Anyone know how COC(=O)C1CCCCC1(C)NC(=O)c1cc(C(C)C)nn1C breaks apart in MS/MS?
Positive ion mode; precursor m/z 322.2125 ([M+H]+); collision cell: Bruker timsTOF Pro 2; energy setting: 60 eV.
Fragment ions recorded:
m/e | RA | annotation
67.054 | 4 | C5H7+
69.992 | 3 | 
83.060 | 100 | C4H7N2+
94.040 | 3 | C4H4N3+
95.086 | 11 | C7H11+
109.040 | 12 | C5H5N2O+
109.077 | 6 | C6H9N2+
125.107 | 6 | C7H13N2+
126.066 | 19 | C5H8N3O+
136.088 | 4 | C7H10N3+
151.087 | 8 | C8H11N2O+
152.046 | 2 | 
152.083 | 9 | C7H10N3O+
168.114 | 8 | C8H14N3O+
